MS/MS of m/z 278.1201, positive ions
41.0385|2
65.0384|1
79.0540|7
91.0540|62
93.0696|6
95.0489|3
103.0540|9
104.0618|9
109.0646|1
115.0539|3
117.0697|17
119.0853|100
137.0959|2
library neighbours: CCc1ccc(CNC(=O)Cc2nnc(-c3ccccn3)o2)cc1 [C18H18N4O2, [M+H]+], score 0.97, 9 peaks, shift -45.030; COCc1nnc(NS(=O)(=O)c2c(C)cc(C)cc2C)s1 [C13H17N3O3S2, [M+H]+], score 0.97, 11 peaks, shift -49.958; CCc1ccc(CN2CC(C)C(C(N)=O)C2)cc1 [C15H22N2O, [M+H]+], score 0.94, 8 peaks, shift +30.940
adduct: [M+H]+
formula: C15H19NO2S
precursor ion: C15H20NO2S+
rdbe: 7
smiles: n1(S(=O)(=O)c2c(C)cc(C)cc2C)cc(C)cc1C
instrument: Orbitrap ID-X
collision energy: NCE 60
